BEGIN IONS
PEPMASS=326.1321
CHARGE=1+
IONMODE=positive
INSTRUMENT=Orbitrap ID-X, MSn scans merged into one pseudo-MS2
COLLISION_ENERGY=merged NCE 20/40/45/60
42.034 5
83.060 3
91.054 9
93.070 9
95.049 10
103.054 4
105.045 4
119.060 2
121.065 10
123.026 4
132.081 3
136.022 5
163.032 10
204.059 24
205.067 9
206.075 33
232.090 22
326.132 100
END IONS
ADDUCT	[M+H]+
FORMULA	C18H19N3OS
SMILES	c1(OCCSc2nnc(C)n2-c2cccc(C)c2)ccccc1
